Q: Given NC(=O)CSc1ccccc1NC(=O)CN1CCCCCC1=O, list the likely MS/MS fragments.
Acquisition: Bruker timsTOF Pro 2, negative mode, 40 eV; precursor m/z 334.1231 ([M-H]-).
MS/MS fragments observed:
112.078 25
123.015 323
124.023 851
138.039 143
150.002 999
164.018 115
170.081 29
277.101 117
291.117 180
Ion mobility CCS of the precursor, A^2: 177.5
